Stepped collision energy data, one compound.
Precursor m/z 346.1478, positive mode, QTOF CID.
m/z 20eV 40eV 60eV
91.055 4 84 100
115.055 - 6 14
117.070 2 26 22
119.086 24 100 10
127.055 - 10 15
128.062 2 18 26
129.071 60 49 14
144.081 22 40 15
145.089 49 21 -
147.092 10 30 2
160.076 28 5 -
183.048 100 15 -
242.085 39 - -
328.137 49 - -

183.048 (C9H11O2S+) rules the low-energy spectrum, and 91.055 (C7H7+) rules the high-energy one.
1. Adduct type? [M+H]+
2. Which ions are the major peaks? 328.137 C19H22NO2S+; 242.085 C11H16NO3S+; 183.048 C9H11O2S+; 160.076 C10H10NO+; 145.089 C10H11N+; 144.081 C10H10N+; 129.071 C10H9+; 128.062 C10H8+
3. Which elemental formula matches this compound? C19H23NO3S
4. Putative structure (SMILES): CC(C)c1ccc(S(=O)(=O)N2CC(O)CC2c2ccccc2)cc1
